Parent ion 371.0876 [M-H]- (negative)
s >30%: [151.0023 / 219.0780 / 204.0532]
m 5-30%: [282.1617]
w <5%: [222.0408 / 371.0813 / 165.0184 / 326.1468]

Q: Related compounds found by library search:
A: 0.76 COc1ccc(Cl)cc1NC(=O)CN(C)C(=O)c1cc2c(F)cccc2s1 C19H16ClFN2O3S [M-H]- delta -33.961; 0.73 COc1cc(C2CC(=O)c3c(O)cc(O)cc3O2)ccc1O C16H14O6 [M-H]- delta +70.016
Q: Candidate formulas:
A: C19H17FN2O3S (+1.3 ppm), C12H17F4N4O3P (-6.9 ppm), C9H21ClN8O2S2 (+8.4 ppm), C14H21ClF3N2O2P (-8.7 ppm), C10H21ClN6O5S (-9.1 ppm); 146 CHNOPSFCl formulas within 10 ppm
Q: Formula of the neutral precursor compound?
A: C19H17FN2O3S
Q: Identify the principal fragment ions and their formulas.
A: 222.0408 C11H9FNOS-; 219.0780 C11H11N2O3-; 151.0023 C8H4FS-
Q: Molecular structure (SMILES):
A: O=C(CN(C)C(=O)c1cc2c(F)cccc2s1)Nc1cccc(OC)c1
Q: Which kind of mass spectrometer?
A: Bruker timsTOF Pro 2
Q: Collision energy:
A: 20 eV
Q: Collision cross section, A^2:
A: 210.9
